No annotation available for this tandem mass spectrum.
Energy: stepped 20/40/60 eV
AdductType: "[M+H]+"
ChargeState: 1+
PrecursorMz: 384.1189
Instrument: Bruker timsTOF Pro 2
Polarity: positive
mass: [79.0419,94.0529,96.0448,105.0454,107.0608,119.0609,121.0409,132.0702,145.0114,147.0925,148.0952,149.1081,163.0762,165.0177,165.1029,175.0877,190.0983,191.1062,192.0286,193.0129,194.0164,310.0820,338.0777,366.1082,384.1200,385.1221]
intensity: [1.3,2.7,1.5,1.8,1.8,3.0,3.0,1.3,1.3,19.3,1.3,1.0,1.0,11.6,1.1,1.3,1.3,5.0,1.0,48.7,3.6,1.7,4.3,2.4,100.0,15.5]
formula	C20H18FN3O2S
smiles	Cc1c(C(=O)NC2CCCN(c3cccnc3)C2=O)sc2ccc(F)cc12
